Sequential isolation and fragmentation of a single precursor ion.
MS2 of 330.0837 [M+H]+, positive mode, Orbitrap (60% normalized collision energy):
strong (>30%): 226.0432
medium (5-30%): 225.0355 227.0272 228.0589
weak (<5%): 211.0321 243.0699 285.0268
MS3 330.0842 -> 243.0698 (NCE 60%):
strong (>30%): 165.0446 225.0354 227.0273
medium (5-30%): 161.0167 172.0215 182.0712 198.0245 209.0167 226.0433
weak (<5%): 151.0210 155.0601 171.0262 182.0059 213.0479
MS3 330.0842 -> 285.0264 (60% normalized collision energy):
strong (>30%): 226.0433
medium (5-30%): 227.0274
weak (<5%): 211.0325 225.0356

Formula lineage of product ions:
C15H16N5S2+ -(C3H5NS)-> C12H11N4S+
C15H16N5S2+ -(C2H7N)-> C13H9N4S2+
{"formula": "C15H15N5S2", "smiles": "c1(-c2ccccc2)csc2ncnc(NNC(=S)NCC)c12"}
